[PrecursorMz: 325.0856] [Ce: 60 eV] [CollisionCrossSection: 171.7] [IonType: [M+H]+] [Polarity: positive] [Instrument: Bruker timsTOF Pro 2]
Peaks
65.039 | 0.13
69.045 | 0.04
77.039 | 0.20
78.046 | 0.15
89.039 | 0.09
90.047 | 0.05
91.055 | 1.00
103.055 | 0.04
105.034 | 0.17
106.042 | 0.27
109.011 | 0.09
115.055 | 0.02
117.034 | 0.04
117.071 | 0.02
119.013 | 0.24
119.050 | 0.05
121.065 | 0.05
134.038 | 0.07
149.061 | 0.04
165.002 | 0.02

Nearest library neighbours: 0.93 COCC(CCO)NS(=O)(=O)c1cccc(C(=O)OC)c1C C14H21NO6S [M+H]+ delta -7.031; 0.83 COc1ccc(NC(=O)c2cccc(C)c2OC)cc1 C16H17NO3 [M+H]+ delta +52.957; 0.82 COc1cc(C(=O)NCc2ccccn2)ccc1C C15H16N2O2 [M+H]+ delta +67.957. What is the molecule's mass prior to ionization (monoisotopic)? 324.0780. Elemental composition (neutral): C14H16N2O5S. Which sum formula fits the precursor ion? C14H17N2O5S+. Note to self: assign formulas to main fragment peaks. 106.042 C7H6O+, 105.034 C7H5O+, 91.055 C7H7+, 89.039 C7H5+, 77.039 C6H5+. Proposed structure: o1nc(C)c(NS(=O)(=O)c2cccc(C(=O)OC)c2C)c1C.
